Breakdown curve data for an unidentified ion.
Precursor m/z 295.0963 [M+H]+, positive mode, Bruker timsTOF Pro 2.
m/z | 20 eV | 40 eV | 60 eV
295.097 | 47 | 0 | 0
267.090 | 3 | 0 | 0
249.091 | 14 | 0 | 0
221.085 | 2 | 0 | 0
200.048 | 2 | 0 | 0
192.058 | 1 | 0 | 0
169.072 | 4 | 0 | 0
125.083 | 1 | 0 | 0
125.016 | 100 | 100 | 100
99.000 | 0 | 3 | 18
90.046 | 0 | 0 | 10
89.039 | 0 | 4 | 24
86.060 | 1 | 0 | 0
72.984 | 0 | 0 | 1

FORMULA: C13H15ClN4O2
SMILES: Cn1cc(CN(CC(=O)O)Cc2ccc(Cl)cc2)nn1
